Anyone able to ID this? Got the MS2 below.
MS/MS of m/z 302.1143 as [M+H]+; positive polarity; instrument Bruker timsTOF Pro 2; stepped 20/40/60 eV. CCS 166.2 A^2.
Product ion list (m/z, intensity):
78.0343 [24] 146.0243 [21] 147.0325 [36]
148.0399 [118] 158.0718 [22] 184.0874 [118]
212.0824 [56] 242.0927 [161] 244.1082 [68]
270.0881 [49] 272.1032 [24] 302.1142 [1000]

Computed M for [M+H]+: 302.1143 - 1.0073 = 301.1070
Even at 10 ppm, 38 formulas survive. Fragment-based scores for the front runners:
C15H15N3O4 +2.5 ppm, 100%
C10H16ClN7O2 +5.4 ppm, 77%
C9H16N7O3P +6.0 ppm, 100%
C10H13F2N7O2 -9.5 ppm, 90%
Coverage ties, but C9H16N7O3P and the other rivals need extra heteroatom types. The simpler C15H15N3O4 is right (+2.5 ppm; RDBE 10).
What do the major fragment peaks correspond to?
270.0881 C14H12N3O3+, loss of methanol (CH4O)
244.1082 C13H14N3O2+, loss of C2H2O2
242.0927 C13H12N3O2+, loss of C2H4O2
212.0824 C12H10N3O+, loss of C3H6O3
184.0874 C11H10N3+, loss of C4H6O4
This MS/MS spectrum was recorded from COC(=O)C1CCc2nnc(-c3ccc4c(c3)OCO4)n2C1, which has the formula C15H15N3O4.
